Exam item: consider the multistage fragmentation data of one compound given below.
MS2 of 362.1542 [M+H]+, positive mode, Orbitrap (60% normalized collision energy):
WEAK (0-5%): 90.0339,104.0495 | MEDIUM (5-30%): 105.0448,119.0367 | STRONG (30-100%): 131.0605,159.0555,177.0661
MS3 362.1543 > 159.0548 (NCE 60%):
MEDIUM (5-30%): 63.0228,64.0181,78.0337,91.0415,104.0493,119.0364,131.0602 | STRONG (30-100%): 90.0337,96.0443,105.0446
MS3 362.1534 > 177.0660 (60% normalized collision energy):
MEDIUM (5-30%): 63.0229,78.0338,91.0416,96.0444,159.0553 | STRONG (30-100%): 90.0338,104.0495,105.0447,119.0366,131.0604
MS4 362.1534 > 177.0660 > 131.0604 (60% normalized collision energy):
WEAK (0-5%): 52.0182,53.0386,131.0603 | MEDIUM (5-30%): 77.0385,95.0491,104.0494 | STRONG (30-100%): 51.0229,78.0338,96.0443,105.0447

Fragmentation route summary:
C18H24N3O3S+ -(C9H17NO2S)-> C9H7N2O+
FORMULA	C18H23N3O3S
SMILES	Cc1nc(C(=O)N2CCS(=O)(=O)C3(CCCCC3)C2)c2ccccn12
